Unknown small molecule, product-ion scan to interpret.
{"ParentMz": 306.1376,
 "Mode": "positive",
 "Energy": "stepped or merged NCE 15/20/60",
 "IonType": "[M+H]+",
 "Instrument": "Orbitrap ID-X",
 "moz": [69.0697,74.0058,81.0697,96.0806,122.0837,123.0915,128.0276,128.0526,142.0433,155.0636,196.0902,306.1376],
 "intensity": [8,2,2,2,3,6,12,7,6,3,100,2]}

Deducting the [M+H]+ adduct from the precursor gives 306.1376 - 1.0073 = 305.1303 Da.
Within 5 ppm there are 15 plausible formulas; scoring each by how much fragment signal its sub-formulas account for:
C11H17F2N5O3 +1.2 ppm, 92%
C14H19N5OS -2.3 ppm, 100%
C8H18F3N5O4 -2.5 ppm, 86%
C9H22F2N3O4P -4.2 ppm, 84%
C10H22ClF2N3O3 -4.8 ppm, 79%
The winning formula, C14H19N5OS, shows a -2.3 ppm deviation and RDBE 8.
Main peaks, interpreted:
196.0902 C9H14N3S+, loss of C5H6N2O
155.0636 C7H11N2S+, loss of C7H9N3O
142.0433 C5H8N3S+, loss of C9H12N2O
128.0276 C4H6N3S+, loss of C10H14N2O
123.0915 C7H11N2+, loss of C7H9N3OS
69.0697 C5H9+, loss of C9H11N5OS
Explained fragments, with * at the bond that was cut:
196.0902 *CC1CCN(c2nc(C)ns2)CC1
Correct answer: Cc1ccc(OCC2CCN(c3nc(C)ns3)CC2)nn1 with formula C14H19N5OS
